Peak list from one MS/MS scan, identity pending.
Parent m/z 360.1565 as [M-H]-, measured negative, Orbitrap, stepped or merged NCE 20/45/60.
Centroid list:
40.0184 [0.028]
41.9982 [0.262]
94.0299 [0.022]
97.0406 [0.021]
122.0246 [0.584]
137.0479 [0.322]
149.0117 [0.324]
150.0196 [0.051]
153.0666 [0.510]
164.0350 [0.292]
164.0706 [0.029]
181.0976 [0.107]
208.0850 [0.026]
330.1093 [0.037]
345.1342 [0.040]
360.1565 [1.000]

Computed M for [M-H]-: 360.1565 + 1.0073 = 361.1638
My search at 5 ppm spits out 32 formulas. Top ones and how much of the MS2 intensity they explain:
C18H23N3O5 0.0 ppm, 96%
C11H23N9O3S -1.9 ppm, 99%
C15H24FN3O6 -3.1 ppm, 98%
Result: C18H23N3O5 (0.0 ppm, RDBE 9). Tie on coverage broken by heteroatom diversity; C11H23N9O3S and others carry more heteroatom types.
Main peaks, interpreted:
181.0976 C9H13N2O2-, loss of C9H9NO3
164.0350 C8H6NO3-, loss of C10H16N2O2
153.0666 C7H9N2O2-, loss of C11H13NO3
149.0117 C7H3NO3-, loss of C11H19N2O2
137.0479 C7H7NO2-, loss of C11H15N2O3
122.0246 C6H4NO2-, loss of C12H18N2O3
41.9982 CNO-, loss of C17H22N2O4; cyanate
Cleavage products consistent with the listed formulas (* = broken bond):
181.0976 *C(C)N1C(=O)NC2(CCCC2)C1=O
153.0666 *N1C(=O)NC2(CCCC2)C1=O
So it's C(C)(C(=O)Nc1ccc(OC)c(OC)c1)N1C(=O)NC2(CCCC2)C1=O, which fits C18H23N3O5.
